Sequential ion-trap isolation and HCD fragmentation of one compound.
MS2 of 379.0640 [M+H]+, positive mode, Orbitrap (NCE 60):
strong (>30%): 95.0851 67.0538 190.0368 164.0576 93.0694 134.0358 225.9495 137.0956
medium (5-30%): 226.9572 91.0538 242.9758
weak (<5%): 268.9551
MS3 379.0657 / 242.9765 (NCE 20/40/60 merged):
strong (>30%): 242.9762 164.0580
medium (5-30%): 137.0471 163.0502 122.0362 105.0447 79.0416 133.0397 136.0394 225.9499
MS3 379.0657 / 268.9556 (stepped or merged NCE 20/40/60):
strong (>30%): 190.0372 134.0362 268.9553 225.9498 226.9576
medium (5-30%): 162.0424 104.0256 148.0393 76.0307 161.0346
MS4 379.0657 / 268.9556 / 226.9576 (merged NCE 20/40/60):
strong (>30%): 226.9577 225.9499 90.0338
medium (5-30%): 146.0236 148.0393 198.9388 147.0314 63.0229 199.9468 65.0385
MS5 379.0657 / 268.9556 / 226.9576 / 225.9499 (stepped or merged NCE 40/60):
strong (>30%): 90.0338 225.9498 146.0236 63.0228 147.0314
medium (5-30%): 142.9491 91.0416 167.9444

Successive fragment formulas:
C17H20BrN2O3+, minus C9H12O gives C8H8BrN2O2+
C17H20BrN2O3+, minus C8H14 gives C9H6BrN2O3+, minus CNO gives C8H6BrNO2+, minus H gives C8H5BrNO2+
FORMULA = C17H19BrN2O3
SMILES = CC12CCCCC1C2C(=O)NN=Cc1cc2c(cc1Br)OCO2
